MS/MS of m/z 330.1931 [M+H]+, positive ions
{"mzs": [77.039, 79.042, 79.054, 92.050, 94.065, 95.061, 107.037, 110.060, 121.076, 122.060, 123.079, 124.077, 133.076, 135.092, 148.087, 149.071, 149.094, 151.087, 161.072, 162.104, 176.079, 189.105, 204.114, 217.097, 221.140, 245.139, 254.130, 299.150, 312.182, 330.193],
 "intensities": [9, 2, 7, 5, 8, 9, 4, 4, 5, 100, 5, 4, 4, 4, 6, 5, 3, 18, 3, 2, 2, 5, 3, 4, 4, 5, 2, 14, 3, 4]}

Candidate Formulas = C9H25ClFN9O (+1.1 ppm), C17H23N5O2 (+2.0 ppm), C14H27ClF3N3 (+3.8 ppm), C9H28ClN9S (-5.7 ppm), C14H27N5O2S (-8.3 ppm); 26 CHNOPSFCl formulas within 10 ppm
Formula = C17H23N5O2
Fragments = 299.150 C16H19N4O2+, 151.087 C8H11N2O+, 122.060 C7H8NO+, 95.061 C5H7N2+, 77.039 C6H5+
Smiles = CNC(=O)C1CN(Cc2cccc(OC)n2)CC1c1cnn(C)c1
Name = (3R,4S)-1-[(6-methoxypyridin-2-yl)methyl]-N-methyl-4-(1-methyl-1H-pyrazol-4-yl)pyrrolidine-3-carboxamide
Instrument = Bruker timsTOF Pro 2
Collision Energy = 40 eV
Ccs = 180.0
